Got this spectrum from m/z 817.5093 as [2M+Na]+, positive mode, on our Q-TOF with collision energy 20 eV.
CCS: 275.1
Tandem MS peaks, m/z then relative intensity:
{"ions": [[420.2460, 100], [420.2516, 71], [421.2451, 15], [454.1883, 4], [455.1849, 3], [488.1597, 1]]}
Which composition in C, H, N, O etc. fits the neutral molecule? C21H31N7O. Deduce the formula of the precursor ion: C42H62N14NaO2+. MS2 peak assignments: 420.2460 C21H31N7NaO+.
